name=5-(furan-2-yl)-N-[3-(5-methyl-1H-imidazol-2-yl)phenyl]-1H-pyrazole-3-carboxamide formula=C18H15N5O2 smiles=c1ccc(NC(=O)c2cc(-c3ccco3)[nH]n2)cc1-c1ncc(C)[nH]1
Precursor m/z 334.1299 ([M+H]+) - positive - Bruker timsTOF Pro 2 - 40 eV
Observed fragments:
77.0386: 52; 105.0335: 92;
106.0291: 56; 133.0391: 44;
157.0765: 46; 161.0352: 1000;
174.1032: 810; 200.0825: 164
CCS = 188.0
